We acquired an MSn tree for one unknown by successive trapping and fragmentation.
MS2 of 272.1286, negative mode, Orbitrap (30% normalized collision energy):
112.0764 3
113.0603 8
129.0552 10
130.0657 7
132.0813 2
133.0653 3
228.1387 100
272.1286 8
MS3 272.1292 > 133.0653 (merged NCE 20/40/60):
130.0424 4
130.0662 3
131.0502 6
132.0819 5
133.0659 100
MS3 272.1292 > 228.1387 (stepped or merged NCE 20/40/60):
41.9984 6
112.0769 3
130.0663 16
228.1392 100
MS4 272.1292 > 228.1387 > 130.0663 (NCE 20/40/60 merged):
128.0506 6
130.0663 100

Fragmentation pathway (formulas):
C16H18NO3- -(C7H9NO2)-> C9H9O-
C16H18NO3- -(CO2)-> C15H18NO- -(C6H10O)-> C9H8N-
PRECURSOR_TYPE: [M-H]-
State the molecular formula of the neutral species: C16H19NO3
Record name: 2-(1-ethylcyclopropanecarbonyl)-1,2,3,4-tetrahydroisoquinoline-5-carboxylic acid
Annotated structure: c1ccc(C(=O)O)c2c1CN(C(=O)C1(CC)CC1)CC2
